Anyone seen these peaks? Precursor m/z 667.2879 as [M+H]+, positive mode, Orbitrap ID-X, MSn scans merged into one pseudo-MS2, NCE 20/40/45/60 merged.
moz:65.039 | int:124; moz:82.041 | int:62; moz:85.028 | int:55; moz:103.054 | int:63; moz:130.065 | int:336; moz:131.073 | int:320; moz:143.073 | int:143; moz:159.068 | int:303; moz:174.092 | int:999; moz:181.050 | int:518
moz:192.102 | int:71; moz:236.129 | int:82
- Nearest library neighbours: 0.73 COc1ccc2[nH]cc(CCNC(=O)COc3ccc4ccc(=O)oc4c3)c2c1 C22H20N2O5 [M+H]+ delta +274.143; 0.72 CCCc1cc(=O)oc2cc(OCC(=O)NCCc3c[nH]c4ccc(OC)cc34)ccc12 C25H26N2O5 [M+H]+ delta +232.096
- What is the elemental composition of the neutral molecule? C35H42N2O11
- formula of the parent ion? C35H43N2O11+
- Which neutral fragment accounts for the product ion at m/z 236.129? C22H25NO8
- Which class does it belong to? Alkaloids and derivatives / Yohimbine alkaloids
- Please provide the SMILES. CCOC(=O)Oc1c(OC)cc(C(=O)OC2CC3CN4CCc5c([nH]c6cc(OC)ccc56)C4CC3C(C(=O)OC)C2OC)cc1OC
- Which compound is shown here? syrosingopine
